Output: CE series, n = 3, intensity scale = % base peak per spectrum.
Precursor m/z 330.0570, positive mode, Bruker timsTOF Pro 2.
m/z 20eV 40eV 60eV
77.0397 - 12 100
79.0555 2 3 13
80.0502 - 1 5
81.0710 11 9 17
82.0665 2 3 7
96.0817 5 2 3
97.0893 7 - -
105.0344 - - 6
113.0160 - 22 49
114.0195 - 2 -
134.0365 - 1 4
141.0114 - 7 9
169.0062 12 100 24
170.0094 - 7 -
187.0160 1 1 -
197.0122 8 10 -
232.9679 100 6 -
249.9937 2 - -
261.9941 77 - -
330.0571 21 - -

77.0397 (C6H5+) becomes the base peak at high energy, while 232.9679 (C8H6ClO4S+) holds that role at low energy.
1. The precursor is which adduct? [M+H]+
2. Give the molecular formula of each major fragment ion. 261.9941 C9H9ClNO4S+, 232.9679 C8H6ClO4S+, 169.0062 C8H6ClO2+, 113.0160 C6H6Cl+, 81.0710 C6H9+, 79.0555 C6H7+, 77.0397 C6H5+
3. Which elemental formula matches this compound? C14H16ClNO4S
4. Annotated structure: c1(C(=O)O)cc(S(=O)(=O)N2CC3CC2(C)C3)cc(Cl)c1C
5. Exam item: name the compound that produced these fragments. 3-chloro-2-methyl-5-({1-methyl-2-azabicyclo[2.1.1]hexan-2-yl}sulfonyl)benzoic acid
